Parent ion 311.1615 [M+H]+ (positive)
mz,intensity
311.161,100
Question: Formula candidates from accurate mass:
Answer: C16H18N6O (0.0 ppm), C12H23FN2O6 (+0.7 ppm), C21H20F2 (+3.0 ppm), C13H19FN6O2 (-3.6 ppm), C11H18F4N6 (+4.2 ppm); 17 CHNOPSFCl formulas within 5 ppm
Question: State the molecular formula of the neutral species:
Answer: C16H18N6O
Question: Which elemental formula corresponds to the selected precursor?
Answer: C16H19N6O+
Question: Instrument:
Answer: Orbitrap ID-X
Question: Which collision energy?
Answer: NCE 20%
